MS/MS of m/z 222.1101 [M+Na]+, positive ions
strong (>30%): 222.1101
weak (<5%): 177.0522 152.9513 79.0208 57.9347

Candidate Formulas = C10H17NO3 (+0.2 ppm)
Formula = C10H17NO3
Fragments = 177.0522 C8H10NaO3+
Smiles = CN(C)C(=O)C1CCC(C(=O)O)CC1
Name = 4-(dimethylcarbamoyl)cyclohexane-1-carboxylic acid
Instrument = Orbitrap ID-X, MSn scans merged into one pseudo-MS2
Collision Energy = NCE 20/30/40/60 merged
